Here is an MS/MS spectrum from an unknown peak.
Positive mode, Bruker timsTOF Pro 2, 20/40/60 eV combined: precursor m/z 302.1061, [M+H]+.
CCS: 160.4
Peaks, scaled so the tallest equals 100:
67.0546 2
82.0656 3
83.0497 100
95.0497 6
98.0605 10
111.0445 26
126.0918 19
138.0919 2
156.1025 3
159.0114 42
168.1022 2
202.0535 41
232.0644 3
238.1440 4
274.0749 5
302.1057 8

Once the [M+H]+ adduct is accounted for, M = 302.1061 - 1.0073 = 301.0988 Da.
Accurate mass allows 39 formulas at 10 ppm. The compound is C13H19NO5S (+1.4 ppm, 5 rings plus double bonds).
Fragments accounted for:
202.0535 C8H12NO3S+, loss of C5H8O2
159.0114 C6H7O3S+, loss of C7H13NO2
126.0918 C7H12NO+, loss of C6H8O4S
111.0445 C6H7O2+, loss of C7H13NO3S
98.0605 C5H8NO+, loss of C8H12O4S
95.0497 C6H7O+, loss of C7H13NO4S
83.0497 C5H7O+, loss of C8H13NO4S
Substructure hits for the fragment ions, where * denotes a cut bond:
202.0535 *CCN(*)S(=O)(=O)c1cc(C)oc1C
159.0114 *S(=O)(=O)c1cc(C)oc1C
111.0445 *COCC1(*)CCOC1
95.0497 *c1cc(C)oc1C
Pretty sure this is 6-[(2,5-dimethylfuran-3-yl)sulfonyl]-2,9-dioxa-6-azaspiro[4.5]decane, C13H19NO5S, SMILES Cc1cc(S(=O)(=O)N2CCOCC23CCOC3)c(C)o1.
